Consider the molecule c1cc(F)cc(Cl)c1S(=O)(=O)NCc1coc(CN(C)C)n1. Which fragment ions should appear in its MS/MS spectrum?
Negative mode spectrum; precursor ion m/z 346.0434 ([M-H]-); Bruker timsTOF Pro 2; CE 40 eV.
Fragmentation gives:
109.0103:4  109.0395:5  110.0496:6  125.0710:5  128.9907:100  141.0195:6  162.0368:4  171.9867:7  192.9529:98  207.9663:64  208.9760:5  286.9722:4.
Collision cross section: 178.4
